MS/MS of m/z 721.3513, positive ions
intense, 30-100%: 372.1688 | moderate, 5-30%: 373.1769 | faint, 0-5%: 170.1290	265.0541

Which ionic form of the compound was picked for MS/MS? [2M+Na]+. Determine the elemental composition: C18H24FN3O3. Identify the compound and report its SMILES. O=C(CCCOc1ccc(F)cc1)N1CCC(N2CCNC2=O)CC1. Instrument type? Bruker timsTOF Pro 2. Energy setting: 60 eV. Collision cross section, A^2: 246.9.
